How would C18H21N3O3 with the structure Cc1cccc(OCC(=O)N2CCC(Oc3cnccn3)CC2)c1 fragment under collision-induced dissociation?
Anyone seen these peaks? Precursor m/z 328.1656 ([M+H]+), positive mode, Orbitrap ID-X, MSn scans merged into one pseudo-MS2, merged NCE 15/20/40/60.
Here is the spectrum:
42.0338=11 [C2H4N+]; 68.0493=21 [C4H6N+]; 82.0649=21 [C5H8N+];
83.0727=22 [C5H9N+]; 84.0805=11 [C5H10N+]; 91.0540=15 [C7H7+];
93.0696=13 [C7H9+]; 96.0805=9 [C6H10N+]; 109.0645=15 [C7H9O+];
121.0645=27 [C8H9O+]; 149.0595=8 [C9H9O2+]; 178.0862=19 [C10H12NO2+];
190.0860=16 [C11H12NO2+]; 204.1382=12 [C13H18NO+]; 232.1331=100 [C14H18NO2+];
328.1654=13 [C18H22N3O3+]
